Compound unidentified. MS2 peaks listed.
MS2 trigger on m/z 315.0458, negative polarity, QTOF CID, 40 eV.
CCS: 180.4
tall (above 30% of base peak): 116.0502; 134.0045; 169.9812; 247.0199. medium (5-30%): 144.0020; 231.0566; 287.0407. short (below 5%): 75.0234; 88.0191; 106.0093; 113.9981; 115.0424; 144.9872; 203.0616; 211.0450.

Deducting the [M-H]- adduct from the precursor gives 315.0458 + 1.0073 = 316.0531 Da.
Accurate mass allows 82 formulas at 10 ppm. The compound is C15H10ClFN4O (+1.1 ppm, 12 rings plus double bonds).
Main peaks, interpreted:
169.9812 C7H2ClFNO-, loss of C8H7N3
144.0020 C6H4ClFN-, loss of C9H5N3O
134.0045 C7HFNO-, loss of C8H8ClN3
88.0191 C6H2N-, loss of C9H7ClFN3O
75.0234 C6H3-, loss of C9H6ClFN4O
We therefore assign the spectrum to O=C(Nc1cc(F)cc(Cl)c1)c1cccc(-n2ccnn2)c1, a compound of formula C15H10ClFN4O.
